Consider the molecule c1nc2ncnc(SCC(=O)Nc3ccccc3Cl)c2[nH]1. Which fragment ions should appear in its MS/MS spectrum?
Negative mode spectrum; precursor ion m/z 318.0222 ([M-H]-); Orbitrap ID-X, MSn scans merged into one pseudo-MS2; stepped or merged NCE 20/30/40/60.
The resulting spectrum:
Big peaks, over 30% at m/z 191.0028 [C7H3N4OS-],119.0362 [C5H3N4-].
Mid-size peaks, 5 to 30% at m/z 117.0206 [C5HN4-],90.0097,318.0216 [C13H9ClN5OS-],244.0390,65.0144,163.0080 [C6H3N4S-],151.0079 [C5H3N4S-],92.0254.
Small peaks, up to 5% at m/z 208.0626,150.0001 [C5H2N4S-],126.0112 [C6H5ClN-],41.0144,72.9752 [C2HOS-],135.9974 [C5H2N3S-].
